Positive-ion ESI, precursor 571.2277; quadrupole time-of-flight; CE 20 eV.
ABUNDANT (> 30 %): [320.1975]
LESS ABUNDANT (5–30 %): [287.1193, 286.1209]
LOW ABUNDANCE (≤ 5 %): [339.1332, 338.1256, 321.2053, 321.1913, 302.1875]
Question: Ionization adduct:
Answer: [2M+H]+
Question: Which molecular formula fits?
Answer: C15H15N3O3
Question: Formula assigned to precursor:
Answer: C30H31N6O6+
